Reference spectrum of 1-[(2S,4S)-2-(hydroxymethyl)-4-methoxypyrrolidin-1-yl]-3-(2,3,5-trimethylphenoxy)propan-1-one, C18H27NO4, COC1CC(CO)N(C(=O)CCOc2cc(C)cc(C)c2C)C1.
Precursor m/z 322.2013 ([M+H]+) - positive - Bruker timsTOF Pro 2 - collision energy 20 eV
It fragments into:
abundant [above 30% of base peak] | 322.202 186.113 132.103 114.092
less abundant [5-30%] | 191.107 304.192 168.103
low abundance [below 5%] | 149.097 82.066 100.076
